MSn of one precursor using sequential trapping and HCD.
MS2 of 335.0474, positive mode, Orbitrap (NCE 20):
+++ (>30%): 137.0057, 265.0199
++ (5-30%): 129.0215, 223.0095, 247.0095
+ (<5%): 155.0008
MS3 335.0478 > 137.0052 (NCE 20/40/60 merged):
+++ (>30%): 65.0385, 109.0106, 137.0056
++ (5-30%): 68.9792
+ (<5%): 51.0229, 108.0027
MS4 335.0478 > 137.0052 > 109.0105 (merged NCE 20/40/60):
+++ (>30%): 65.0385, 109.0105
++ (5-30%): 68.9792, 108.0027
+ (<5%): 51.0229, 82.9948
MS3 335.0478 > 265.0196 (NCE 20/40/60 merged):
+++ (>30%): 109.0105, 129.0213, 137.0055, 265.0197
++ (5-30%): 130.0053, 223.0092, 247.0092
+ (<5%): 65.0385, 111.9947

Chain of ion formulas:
C13H12ClN6OS+ -(C6H7ClN6)-> C7H5OS+ -(CO)-> C6H5S+
C13H12ClN6OS+ -(CH2N4)-> C12H10ClN2OS+
Adduct: [M+H]+
Formula: C13H11ClN6OS
Smiles: n1(C(CC(=O)Nc2ccc(Cl)cn2)c2ccsc2)cnnn1
